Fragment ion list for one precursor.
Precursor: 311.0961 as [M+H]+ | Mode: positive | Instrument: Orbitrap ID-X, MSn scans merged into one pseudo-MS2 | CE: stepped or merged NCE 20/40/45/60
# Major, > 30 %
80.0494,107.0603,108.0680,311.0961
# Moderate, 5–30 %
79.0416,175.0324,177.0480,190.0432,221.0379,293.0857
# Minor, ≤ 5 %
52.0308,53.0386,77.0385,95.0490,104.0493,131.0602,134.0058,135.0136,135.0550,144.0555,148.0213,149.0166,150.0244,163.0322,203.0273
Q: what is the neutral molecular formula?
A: C16H14N4OS
Q: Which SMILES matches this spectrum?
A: O=C(NCc1ccncc1)c1csc(Nc2ccccc2)n1
